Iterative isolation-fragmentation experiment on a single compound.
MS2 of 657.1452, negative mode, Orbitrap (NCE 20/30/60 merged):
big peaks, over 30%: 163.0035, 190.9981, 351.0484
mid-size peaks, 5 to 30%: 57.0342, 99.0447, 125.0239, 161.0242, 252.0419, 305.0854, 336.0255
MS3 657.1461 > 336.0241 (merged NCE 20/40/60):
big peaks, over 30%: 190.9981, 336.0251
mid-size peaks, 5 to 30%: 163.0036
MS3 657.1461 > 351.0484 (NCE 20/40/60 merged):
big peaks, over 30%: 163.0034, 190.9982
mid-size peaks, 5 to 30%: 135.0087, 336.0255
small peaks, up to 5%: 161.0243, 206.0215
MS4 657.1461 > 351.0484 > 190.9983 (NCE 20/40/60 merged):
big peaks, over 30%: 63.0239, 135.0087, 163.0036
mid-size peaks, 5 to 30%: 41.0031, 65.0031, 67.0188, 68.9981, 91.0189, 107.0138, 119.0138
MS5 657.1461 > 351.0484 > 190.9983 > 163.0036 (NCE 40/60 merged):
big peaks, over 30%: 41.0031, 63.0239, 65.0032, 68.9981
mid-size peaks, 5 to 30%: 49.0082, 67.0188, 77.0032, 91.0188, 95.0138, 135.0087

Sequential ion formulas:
C31H29O16- -(C12H18O9)-> C19H11O7-
Precursor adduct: [M-H]-
Top-ranked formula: C31H30O16
Anyone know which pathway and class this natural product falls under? Shikimates and Phenylpropanoids; Coumarins; Simple coumarins
Which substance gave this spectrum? HY-N8128
Canonical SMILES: COc1cc2cc(Oc3ccc4ccc(=O)oc4c3)c(=O)oc2cc1OC1OC(COC(=O)CC(C)(O)CC(=O)O)C(O)C(O)C1O
List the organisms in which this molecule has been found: Wikstroemia retusa, Wikstroemia canescens, among others
